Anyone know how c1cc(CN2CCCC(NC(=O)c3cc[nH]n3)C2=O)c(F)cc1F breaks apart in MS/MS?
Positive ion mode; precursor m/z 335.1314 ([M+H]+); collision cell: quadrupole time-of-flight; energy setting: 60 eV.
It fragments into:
95.0249 / 10, 101.0206 / 4, 107.0297 / 3 C7H4F+, 127.0362 / 100 C7H5F2+
Ion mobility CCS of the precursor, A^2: 174.0
